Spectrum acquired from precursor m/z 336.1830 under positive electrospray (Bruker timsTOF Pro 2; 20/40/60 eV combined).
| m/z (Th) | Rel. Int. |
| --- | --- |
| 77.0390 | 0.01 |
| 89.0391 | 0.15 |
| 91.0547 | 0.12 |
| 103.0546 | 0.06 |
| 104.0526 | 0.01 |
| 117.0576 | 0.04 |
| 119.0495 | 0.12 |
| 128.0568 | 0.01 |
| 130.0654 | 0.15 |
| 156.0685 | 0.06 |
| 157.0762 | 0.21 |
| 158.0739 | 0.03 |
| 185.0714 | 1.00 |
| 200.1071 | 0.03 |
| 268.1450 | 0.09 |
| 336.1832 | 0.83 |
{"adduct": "[M+H]+", "formula": "C19H21N5O", "name": "1-{3-[(1H-imidazol-1-yl)methyl]benzoyl}-3-(1H-pyrazol-1-yl)piperidine", "smiles": "O=C(c1cccc(Cn2ccnc2)c1)N1CCCC(n2cccn2)C1"}
